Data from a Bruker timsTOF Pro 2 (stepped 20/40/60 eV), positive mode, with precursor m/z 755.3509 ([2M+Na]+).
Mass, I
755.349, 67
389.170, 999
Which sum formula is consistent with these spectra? C19H22N6O2.
